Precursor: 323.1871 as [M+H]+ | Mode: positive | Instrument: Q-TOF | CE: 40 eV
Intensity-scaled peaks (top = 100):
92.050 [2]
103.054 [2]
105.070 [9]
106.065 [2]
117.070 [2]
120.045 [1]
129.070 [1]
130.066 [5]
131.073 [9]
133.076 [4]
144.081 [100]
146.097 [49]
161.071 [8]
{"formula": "C19H22N4O", "smiles": "Cc1ncc(C(=O)NC2CN(C)Cc3ccccc32)c(C2CC2)n1"}
